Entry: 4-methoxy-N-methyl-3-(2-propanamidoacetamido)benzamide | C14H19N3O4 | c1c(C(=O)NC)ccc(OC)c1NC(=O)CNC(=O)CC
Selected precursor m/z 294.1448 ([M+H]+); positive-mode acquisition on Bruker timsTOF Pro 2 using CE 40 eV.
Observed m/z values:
124.0763(999) <C7H10NO+>,
109.0532(400),
181.0979(241) <C9H13N2O2+>,
150.0557(202) <C8H8NO2+>,
92.0499(181) <C6H6N+>,
176.0350(132) <C9H6NO3+>,
162.0561(102) <C9H8NO2+>,
207.0777(94) <C10H11N2O3+>,
166.0746(88) <C8H10N2O2+>,
136.0403(81),
175.0514(78) <C9H7N2O2+>,
122.0599(74) <C7H8NO+>,
146.0240(51) <C8H4NO2+>,
134.0596(47) <C8H8NO+>,
93.0573(37) <C6H7N+>,
263.1039(32) <C13H15N2O4+>,
86.0609(32) <C4H8NO+>,
165.0678(31) <C8H9N2O2+>,
217.0987(25) <C12H13N2O2+>,
94.0661(24) <C6H8N+>
